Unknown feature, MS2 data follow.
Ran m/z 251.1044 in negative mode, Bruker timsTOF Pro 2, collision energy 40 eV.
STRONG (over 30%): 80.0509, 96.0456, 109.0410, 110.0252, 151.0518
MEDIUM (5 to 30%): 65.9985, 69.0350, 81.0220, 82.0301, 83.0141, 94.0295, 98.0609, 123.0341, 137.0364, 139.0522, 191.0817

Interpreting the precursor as [M-H]- gives M = 251.1044 + 1.0073, i.e. 252.1117 Da.
There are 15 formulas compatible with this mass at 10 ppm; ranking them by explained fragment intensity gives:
C12H16N2O4 +2.7 ppm, 100%
C10H13FN6O -7.2 ppm, 95%
C10H18F2N2OS +3.5 ppm, 62%
The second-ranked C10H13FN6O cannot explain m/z 139.0522, whereas C12H16N2O4 assigns it as C6H7N2O2-.
Formula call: C12H16N2O4 | +2.7 ppm | RDBE 6
The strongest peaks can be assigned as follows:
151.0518 C7H7N2O2-, loss of C5H8O2
110.0252 C5H4NO2-, loss of C7H11NO2
109.0410 C5H5N2O-, loss of C7H10O3
96.0456 C5H6NO-, loss of C7H9NO3
82.0301 C4H4NO-, loss of C8H11NO3
80.0509 C5H6N-, loss of C7H9NO4
65.9985 C3NO-, loss of C9H15NO3
Putative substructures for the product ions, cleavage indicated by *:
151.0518 *C(*)NC(=O)c1c(C)noc1C
96.0456 *c1c(C)noc1C
80.0509 *NC(*)CC(=C)C
Final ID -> C=C(C)CC(NC(=O)c1c(C)noc1C)C(=O)O | C12H16N2O4
